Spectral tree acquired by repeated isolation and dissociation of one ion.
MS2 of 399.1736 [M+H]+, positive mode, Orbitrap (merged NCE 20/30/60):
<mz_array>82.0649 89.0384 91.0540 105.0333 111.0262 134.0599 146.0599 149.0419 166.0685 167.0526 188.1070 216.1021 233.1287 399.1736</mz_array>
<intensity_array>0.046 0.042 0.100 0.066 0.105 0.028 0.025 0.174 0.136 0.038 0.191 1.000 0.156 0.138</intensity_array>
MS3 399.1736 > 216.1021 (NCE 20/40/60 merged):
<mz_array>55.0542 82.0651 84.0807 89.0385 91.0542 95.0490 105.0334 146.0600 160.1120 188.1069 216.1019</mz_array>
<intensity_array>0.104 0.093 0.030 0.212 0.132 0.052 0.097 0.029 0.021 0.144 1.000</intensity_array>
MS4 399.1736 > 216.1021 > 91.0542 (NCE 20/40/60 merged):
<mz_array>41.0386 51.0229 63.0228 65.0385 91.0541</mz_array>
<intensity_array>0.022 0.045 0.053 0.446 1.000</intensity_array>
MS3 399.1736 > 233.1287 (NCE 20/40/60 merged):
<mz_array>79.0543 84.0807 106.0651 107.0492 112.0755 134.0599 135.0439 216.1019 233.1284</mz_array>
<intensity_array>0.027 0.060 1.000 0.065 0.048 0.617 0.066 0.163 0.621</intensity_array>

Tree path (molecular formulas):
C22H27N2O3S+ -(C9H13NOS)-> C13H14NO2+ -(C6H7NO2)-> C7H7+
C22H27N2O3S+ -(C9H10OS)-> C13H17N2O2+
Based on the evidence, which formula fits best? C22H26N2O3S. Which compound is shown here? N-({4-methyl-4H,6H,7H-thieno[3,2-c]pyran-4-yl}methyl)-4-[(2-oxopiperidin-1-yl)methyl]benzamide. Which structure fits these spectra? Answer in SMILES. CC1(CNC(=O)c2ccc(CN3CCCCC3=O)cc2)OCCc2sccc21.
